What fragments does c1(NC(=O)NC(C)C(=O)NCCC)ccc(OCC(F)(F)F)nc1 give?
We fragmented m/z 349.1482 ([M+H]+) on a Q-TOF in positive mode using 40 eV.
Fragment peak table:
86.0970	4	C5H12N+
108.0323	3	C5H4N2O+
110.0476	4	C5H6N2O+
119.0243	17	C6H3N2O+
131.1185	15	C6H15N2O+
136.0274	21
157.0976	3	C7H13N2O2+
193.0586	7	C7H8F3N2O+
199.0320	27
219.0382	100	C8H6F3N2O2+
